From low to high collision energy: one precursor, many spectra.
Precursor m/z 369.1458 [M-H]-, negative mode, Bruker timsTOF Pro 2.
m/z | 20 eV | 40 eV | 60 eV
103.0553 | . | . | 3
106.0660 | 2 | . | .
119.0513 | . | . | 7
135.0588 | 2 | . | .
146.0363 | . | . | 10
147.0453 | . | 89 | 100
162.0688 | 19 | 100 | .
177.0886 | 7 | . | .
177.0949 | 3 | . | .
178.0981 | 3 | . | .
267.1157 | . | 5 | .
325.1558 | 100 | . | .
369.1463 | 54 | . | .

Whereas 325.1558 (C19H21N2O3-) is the most intense fragment under gentle conditions, 147.0453 (C9H7O2-) prevails under harsh ones.
Fragments	325.1558 C19H21N2O3-, 162.0688 C10H10O2-, 147.0453 C9H7O2-
Formula	C20H22N2O5
Smiles	COc1cc2c(cc1OC)C(CC(=O)O)N(C(=O)c1cccc(C)n1)CC2
